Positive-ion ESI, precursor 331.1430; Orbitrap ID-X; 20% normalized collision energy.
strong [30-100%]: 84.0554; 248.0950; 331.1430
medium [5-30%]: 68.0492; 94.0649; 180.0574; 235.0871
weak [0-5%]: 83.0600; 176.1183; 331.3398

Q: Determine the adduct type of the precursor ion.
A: [M+H]+
Q: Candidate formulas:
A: C16H19ClN6 (-0.8 ppm), C8H23ClN8O2S (+1.2 ppm), C13H25ClF2N2OS (+4.0 ppm); 30 CHNOPSFCl formulas within 5 ppm
Q: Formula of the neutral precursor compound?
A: C16H19ClN6
Q: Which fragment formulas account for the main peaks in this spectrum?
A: 248.0950 C13H15ClN3+, 235.0871 C12H14ClN3+, 94.0649 C6H8N+, 84.0554 C3H6N3+
Q: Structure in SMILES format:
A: CC(C)c1c(NCc2cnnn2C)cnn1-c1ccccc1Cl
